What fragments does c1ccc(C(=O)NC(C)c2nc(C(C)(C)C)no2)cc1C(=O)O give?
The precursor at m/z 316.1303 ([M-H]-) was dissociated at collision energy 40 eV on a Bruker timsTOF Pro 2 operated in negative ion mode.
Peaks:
129.059:6 [C9H7N-] 142.042:6 146.061:15 [C9H8NO-] 173.048:100 [C10H7NO2-] 174.058:4 [C10H8NO2-]
215.069:39
CCS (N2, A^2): 189.3
